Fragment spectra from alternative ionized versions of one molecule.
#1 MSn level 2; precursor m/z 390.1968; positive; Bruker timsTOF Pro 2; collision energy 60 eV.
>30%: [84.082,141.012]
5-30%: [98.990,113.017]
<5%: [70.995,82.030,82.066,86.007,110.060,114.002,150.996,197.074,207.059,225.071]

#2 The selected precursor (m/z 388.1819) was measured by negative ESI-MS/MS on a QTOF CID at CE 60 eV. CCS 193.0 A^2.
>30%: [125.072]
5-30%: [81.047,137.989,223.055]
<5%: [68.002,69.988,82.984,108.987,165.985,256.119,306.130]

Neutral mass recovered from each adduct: 389.1895 from 390.1968 as [M+H]+, 389.1892 from 388.1819 as [M-H]-.
1. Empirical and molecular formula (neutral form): C19H27N5O2S
2. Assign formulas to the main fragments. from the [M-H]- precursor, 81.047 C4H5N2-
3. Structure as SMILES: Cc1cnn(C2CCCN(C(=O)Cc3csc(NC(=O)C(C)(C)C)n3)C2)c1
4. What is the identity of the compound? 2,2-dimethyl-N-(4-{2-[3-(4-methyl-1H-pyrazol-1-yl)piperidin-1-yl]-2-oxoethyl}-1,3-thiazol-2-yl)propanamide
